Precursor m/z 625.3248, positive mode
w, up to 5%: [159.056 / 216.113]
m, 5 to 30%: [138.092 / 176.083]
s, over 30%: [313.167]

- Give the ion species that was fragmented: [2M+H]+
- Formula: C17H20N4O2
- SMILES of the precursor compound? Cc1noc(C)c1C(C)(C)NC(=O)c1ccc2c(c1)ncn2C
- MS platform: Bruker timsTOF Pro 2
- Energy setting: 40 eV
- Collision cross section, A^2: 241.9
